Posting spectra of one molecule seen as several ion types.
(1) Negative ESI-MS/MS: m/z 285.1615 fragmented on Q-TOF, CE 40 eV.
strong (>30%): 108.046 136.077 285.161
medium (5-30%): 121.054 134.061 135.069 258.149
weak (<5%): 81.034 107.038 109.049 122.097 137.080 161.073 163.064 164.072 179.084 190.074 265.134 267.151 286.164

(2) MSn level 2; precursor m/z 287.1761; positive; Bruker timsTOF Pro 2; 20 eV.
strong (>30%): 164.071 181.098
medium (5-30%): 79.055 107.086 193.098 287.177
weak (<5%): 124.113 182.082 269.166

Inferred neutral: 286.1688 from 285.1615 as [M-H]-; 286.1688 from 287.1761 as [M+H]+
Suggest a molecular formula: C17H22N2O2. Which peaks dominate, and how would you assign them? from the [M-H]- precursor, 136.077 C8H10NO-, 135.069 C8H9NO-, 134.061 C8H8NO-, 121.054 C7H7NO-, 108.046 C6H6NO-. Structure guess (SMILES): CCc1nc(O)c(C(=O)N2CC=CC23CCCC3)cc1C.
